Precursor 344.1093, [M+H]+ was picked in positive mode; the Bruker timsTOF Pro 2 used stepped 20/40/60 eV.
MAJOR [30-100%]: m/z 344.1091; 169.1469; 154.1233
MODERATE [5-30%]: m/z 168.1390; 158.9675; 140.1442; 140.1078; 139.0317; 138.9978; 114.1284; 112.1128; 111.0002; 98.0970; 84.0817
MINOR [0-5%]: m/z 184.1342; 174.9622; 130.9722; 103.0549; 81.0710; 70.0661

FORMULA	C16H22ClNO3S
SMILES	CC1CC(C)CN(C(=O)C(C)S(=O)(=O)c2ccccc2Cl)C1
